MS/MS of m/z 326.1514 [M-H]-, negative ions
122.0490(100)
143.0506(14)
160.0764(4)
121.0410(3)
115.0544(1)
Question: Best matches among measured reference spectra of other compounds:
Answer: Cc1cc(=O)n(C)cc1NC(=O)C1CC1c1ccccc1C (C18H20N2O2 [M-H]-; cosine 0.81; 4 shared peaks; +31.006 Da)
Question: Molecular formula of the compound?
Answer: C18H21N3O3
Question: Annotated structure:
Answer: COc1ccc(NC(=O)NC2c3ccccc3CCC2O)c(C)n1
Question: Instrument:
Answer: Bruker timsTOF Pro 2
Question: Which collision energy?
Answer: 60 eV
Question: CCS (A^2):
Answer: 194.0
